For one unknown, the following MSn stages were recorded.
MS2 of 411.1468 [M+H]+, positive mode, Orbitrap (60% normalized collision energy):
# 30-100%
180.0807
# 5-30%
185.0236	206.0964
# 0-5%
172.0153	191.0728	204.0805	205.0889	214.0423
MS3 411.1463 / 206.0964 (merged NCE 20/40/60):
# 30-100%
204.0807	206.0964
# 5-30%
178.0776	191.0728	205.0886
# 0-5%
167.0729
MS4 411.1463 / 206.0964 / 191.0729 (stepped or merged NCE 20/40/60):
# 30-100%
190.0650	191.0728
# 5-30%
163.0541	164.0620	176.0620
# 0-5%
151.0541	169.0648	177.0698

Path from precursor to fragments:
C23H24ClN2O3+, minus C8H12ClNO3 gives C15H12N+, minus CH3 gives C14H9N+
What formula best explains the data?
C23H23ClN2O3
In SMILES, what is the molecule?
c12ccccc1c1ccccc1n2CC(O)CNc1cc(OC)c(Cl)cc1OC
